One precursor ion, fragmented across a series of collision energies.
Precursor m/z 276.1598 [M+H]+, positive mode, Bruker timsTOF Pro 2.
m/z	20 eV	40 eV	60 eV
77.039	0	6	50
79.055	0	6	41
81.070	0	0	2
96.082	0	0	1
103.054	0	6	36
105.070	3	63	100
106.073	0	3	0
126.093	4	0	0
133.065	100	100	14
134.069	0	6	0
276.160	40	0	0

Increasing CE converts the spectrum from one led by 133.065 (C9H9O+) to one led by 105.070 (C8H9+).
1. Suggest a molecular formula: C16H21NO3
2. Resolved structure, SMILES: Cc1ccc(C(=O)N2CCC(C(=O)O)C(C)C2)cc1C
